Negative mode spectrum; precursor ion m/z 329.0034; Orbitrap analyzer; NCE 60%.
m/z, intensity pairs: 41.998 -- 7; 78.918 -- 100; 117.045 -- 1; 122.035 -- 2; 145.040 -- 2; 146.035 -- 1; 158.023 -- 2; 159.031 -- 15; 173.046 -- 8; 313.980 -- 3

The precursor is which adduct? [M-H]-. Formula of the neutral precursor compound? C14H11BrN4O. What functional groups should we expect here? amide; benzene ring; pyrazole; pyrimidine; aryl bromide. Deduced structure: Cc1cc2ncc(NC(=O)c3cccc(Br)c3)cn2n1.
